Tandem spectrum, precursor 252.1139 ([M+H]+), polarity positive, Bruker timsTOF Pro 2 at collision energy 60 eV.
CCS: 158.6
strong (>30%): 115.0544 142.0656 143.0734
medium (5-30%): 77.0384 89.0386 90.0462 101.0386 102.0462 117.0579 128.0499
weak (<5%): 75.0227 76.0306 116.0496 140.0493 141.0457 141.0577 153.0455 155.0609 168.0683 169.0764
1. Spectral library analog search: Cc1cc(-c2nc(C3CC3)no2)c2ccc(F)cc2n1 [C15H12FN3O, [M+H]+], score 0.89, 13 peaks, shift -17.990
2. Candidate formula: C15H13N3O
3. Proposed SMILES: Cc1cc(-c2nc(C3CC3)no2)c2ccccc2n1
